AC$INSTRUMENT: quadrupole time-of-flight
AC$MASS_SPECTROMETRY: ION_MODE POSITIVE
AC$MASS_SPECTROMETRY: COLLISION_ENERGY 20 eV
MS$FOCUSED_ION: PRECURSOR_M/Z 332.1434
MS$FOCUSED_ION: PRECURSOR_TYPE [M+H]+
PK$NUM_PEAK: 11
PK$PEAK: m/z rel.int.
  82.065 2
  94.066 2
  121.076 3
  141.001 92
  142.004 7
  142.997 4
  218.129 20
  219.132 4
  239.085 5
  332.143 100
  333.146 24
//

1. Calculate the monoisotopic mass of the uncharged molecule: 331.1354
2. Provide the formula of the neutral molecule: C17H21N3O2S
3. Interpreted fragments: 239.085 C11H15N2O2S+; 218.129 C12H16N3O+; 141.001 C6H5O2S+; 121.076 C7H9N2+
4. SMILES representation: COc1ccsc1C(=O)N(Cc1cccnc1)CC1CCNC1
